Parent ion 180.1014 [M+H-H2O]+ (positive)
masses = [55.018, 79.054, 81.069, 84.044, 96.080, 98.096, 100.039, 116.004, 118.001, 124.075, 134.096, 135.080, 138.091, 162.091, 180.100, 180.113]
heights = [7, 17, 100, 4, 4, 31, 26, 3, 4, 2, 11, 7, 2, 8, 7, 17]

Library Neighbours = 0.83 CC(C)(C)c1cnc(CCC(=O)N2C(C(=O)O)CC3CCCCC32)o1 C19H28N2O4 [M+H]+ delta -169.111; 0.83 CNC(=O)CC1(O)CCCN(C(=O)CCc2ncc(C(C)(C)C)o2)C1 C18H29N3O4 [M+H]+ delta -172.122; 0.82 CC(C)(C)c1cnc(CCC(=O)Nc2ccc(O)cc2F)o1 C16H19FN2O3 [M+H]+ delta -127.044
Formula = C10H15NO3
Fragments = 162.091 C10H12NO+; 135.080 C9H11O+; 134.096 C9H12N+; 98.096 C6H12N+; 55.018 C3H3O+
Groups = carboxylic acid
Smiles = CC(C)(C)c1cnc(CCC(=O)O)o1
Instrument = Orbitrap ID-X
Collision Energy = NCE 30%
